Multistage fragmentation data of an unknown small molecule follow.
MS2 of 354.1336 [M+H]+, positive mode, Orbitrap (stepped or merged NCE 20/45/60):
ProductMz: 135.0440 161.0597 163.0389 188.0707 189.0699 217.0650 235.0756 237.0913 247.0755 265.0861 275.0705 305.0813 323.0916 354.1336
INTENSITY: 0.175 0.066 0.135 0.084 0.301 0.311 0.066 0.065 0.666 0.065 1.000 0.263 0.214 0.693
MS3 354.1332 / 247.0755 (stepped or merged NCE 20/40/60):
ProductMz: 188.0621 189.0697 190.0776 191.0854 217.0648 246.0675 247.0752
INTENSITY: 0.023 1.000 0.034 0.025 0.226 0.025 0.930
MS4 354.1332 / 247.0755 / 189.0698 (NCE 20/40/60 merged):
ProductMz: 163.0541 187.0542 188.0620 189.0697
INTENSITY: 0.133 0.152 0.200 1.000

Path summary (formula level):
C20H20NO5+, minus C3H9NO3 gives C17H11O2+, minus C2H2O2 gives C15H9+
Neutral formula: C20H19NO5. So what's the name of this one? Chelidonine. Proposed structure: CN1Cc2c(ccc3c2OCO3)C2C(O)Cc3cc4c(cc3C21)OCO4. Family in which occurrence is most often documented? Papaveraceae.
